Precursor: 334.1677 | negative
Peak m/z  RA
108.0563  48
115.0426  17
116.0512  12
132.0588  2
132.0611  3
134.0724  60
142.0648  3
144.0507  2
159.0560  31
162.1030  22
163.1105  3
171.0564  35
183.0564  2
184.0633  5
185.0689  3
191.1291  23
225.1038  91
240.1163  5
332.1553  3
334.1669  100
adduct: [M-H]-
formula: C19H21N5O
name: N-[1-(1H-indole-6-carbonyl)piperidin-4-yl]-6-methylpyridazin-3-amine
smiles: Cc1ccc(NC2CCN(C(=O)c3ccc4cc[nH]c4c3)CC2)nn1
instrument: Bruker timsTOF Pro 2
collision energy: 40 eV
ccs: 190.9
